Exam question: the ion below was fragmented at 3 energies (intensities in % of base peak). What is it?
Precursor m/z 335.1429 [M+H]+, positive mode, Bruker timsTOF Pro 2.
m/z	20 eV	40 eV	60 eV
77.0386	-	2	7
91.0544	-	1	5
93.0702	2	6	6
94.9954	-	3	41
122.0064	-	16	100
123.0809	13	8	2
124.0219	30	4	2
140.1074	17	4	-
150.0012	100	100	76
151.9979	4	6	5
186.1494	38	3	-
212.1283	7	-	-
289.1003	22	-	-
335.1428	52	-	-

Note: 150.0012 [C7H4NOS+] is the top peak at low CE, replaced by 122.0064 [C6H4NS+] once the energy is high.
{"formula": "C17H22N2O3S", "smiles": "CCOC1CC(NC(=O)c2cc3sccc3[nH]2)C12CCOCC2", "name": "N-{3-ethoxy-7-oxaspiro[3.5]nonan-1-yl}-4H-thieno[3,2-b]pyrrole-5-carboxamide"}
